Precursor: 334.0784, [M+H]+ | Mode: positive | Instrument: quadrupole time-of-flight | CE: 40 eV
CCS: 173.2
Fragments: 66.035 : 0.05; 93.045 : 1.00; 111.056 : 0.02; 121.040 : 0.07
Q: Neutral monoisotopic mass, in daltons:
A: 333.0703
Q: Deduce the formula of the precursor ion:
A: C16H17ClN3OS+
Q: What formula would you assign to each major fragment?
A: 121.040 C6H5N2O+, 93.045 C5H5N2+, 66.035 C4H4N+
Q: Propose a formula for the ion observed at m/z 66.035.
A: C4H4N+
Q: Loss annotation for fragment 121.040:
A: C10H12ClNS
Q: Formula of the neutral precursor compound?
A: C16H16ClN3OS
Q: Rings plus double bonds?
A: 10
Q: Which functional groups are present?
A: amide, thioether, benzene ring, aryl chloride
Q: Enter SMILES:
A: Cc1cnc(C(=O)N2CC(C)CSc3ccc(Cl)cc32)cn1
